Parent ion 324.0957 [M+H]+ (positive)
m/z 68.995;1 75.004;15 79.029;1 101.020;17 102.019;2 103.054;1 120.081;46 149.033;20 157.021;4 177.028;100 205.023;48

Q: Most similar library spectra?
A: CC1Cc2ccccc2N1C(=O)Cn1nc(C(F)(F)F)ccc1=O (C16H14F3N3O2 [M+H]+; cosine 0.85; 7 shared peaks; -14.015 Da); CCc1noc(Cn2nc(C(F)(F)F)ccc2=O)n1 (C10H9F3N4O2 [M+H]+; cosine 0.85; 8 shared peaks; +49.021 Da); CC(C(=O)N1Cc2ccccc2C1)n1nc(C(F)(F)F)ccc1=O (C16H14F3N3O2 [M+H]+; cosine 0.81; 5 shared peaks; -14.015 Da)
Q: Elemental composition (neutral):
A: C15H12F3N3O2
Q: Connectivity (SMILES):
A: O=C(Cn1nc(C(F)(F)F)ccc1=O)N1CCc2ccccc21
Q: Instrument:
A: Bruker timsTOF Pro 2
Q: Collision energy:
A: 20/40/60 eV combined
Q: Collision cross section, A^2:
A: 167.2
